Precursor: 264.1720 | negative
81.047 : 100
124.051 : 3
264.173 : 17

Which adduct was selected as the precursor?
[M-H]-
Candidate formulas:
C14H23N3O2 (+0.9 ppm), C7H23N9S (-1.6 ppm), C9H24ClN7 (+4.2 ppm), C12H28NO3P (-5.3 ppm), C7H20FN9O (+6.8 ppm); 7 CHNOPSFCl formulas within 10 ppm
Elemental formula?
C14H23N3O2
Identify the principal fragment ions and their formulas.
124.051 C5H6N3O-, 81.047 C4H5N2-
Compute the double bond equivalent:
5
Identify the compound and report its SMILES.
Cc1nc(C(=O)NCC2CCOC2C(C)(C)C)c[nH]1
MS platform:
Bruker timsTOF Pro 2
CE:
40 eV
CCS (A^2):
171.9
